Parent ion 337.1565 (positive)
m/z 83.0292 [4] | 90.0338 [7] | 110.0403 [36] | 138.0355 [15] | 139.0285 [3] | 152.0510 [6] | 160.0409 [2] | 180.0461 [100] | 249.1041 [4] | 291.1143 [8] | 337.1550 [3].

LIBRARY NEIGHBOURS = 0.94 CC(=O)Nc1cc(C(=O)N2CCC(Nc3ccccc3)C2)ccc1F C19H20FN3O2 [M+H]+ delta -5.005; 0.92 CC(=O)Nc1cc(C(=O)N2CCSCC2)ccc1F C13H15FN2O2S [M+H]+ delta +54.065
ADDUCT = [M+H]+
FORMULA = C17H21FN2O4
FRAGMENTS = 291.1143 C15H16FN2O3+, 249.1041 C13H14FN2O2+, 180.0461 C9H7FNO2+, 152.0510 C8H7FNO+, 138.0355 C7H5FNO+, 110.0403 C6H5FN+, 90.0338 C6H4N+
RDBE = 8
SMILES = c1c(C(=O)N(CCC(=O)OCC)C2CC2)ccc(F)c1NC(C)=O
INSTRUMENT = Bruker timsTOF Pro 2
COLLISION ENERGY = stepped 20/40/60 eV
CCS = 178.3
